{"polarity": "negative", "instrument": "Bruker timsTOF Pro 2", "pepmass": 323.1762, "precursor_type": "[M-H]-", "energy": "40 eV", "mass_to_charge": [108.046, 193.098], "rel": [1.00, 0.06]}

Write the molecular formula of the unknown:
C20H24N2O2
What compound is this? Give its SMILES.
CCCN(C(=O)c1cc(C)cc(O)n1)C1CCc2ccccc2C1
